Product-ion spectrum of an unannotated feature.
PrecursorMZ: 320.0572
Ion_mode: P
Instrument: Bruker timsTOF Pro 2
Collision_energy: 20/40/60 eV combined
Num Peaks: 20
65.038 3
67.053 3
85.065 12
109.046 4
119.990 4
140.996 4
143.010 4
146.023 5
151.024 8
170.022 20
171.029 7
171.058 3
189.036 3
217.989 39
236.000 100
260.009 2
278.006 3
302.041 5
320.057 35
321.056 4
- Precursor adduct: [M+H]+
- What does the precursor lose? H2O (water) to 302.041
- Which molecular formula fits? C13H12F3NO3S
- Can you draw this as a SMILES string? N#Cc1ccc(S(=O)(=O)CC2CCCO2)cc1C(F)(F)F
